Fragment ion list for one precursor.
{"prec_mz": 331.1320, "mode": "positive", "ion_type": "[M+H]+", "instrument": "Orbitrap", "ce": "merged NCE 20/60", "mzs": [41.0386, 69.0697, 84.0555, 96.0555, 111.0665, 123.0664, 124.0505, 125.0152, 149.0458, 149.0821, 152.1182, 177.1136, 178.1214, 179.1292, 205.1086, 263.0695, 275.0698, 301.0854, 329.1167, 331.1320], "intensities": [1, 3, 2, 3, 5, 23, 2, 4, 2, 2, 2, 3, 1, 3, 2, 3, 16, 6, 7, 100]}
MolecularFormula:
C17H19ClN4O
Any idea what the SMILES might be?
O=C(Cc1ccc(Cl)cc1)Nc1cnc(N2CCCCC2)nc1
What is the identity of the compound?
2-(4-CHLOROPHENYL)-N-[2-(PIPERIDIN-1-YL)PYRIMIDIN-5-YL]ACETAMIDE
